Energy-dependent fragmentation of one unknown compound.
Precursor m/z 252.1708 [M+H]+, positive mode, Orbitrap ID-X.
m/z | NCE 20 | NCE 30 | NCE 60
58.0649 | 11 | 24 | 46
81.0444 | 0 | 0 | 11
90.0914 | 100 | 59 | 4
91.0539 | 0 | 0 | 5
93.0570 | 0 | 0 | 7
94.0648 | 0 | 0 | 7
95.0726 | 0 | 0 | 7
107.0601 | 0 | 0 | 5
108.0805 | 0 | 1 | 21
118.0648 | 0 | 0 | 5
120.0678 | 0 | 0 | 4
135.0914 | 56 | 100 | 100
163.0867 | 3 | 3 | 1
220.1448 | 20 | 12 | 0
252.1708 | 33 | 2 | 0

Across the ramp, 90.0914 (C4H12NO+) is the base peak at the low end and 135.0914 (C8H11N2+) at the high end.
Fragments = 220.1448 C12H18N3O+, 135.0914 C8H11N2+, 108.0805 C7H10N+, 90.0914 C4H12NO+, 81.0444 C4H5N2+, 58.0649 C3H8N+
Formula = C13H21N3O2
Smiles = COCCN(C)C(=O)C1CC(C)Cc2cn[nH]c21
